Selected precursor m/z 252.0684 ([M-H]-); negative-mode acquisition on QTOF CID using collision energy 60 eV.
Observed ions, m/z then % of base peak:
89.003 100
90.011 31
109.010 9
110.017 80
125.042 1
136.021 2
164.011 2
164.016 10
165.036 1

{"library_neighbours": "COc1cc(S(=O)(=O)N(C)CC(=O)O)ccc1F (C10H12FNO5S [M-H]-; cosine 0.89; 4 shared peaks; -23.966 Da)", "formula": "C12H12FNO4", "rdbe": "7", "groups": "carboxylic acid, amide, methoxy, benzene ring, aryl fluoride", "smiles": "COc1cc(C(=O)NC2(C(=O)O)CC2)ccc1F"}
